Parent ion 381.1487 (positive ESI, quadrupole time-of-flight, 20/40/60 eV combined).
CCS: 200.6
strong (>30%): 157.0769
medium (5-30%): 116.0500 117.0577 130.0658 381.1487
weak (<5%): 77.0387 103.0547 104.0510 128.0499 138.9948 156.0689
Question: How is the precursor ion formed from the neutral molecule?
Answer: [M+H]+
Question: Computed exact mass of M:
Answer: 380.1404
Question: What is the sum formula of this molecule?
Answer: C21H21ClN4O
Question: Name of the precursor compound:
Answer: 1-(4-chlorobenzoyl)-4-[(1-phenyl-1H-pyrazol-3-yl)methyl]piperazine
Question: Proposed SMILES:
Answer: O=C(c1ccc(Cl)cc1)N1CCN(Cc2ccn(-c3ccccc3)n2)CC1
